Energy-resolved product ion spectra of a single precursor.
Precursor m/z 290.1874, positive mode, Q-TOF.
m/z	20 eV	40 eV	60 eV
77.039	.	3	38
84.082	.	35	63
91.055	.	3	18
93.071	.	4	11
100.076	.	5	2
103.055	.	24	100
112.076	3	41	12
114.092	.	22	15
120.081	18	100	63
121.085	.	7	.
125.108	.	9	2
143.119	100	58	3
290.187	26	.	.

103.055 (C8H7+) becomes the base peak at high energy, while 143.119 (C7H15N2O+) holds that role at low energy.
1. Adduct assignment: [M+H]+
2. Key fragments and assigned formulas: 143.119 C7H15N2O+; 120.081 C8H10N+; 114.092 C6H12NO+; 112.076 C6H10NO+; 103.055 C8H7+; 93.071 C7H9+; 91.055 C7H7+; 84.082 C5H10N+
3. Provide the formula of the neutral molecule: C16H23N3O2
4. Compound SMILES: CNC(=O)C1CCCN(C(=O)C(N)Cc2ccccc2)C1
